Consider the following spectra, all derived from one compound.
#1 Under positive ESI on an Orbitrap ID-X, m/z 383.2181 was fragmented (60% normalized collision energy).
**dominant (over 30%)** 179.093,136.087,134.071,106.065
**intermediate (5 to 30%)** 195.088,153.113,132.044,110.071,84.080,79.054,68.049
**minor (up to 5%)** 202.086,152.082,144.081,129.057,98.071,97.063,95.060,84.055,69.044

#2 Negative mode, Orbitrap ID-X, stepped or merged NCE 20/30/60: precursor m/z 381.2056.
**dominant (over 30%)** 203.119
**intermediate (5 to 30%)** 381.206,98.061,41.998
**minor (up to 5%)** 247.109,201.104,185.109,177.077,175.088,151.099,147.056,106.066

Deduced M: 382.2108 from 383.2181 as [M+H]+, 382.2129 from 381.2056 as [M-H]-.
Formula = C20H26N6O2
Fragments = from the [M+H]+ precursor, 179.093 C8H11N4O+, 136.087 C7H10N3+, 134.071 C7H8N3+, 132.044 C8H6NO+, 106.065 C7H8N+
Smiles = Cc1nnc2n1CC(NC(=O)Nc1cccc(CN3CCCCC3=O)c1)CC2
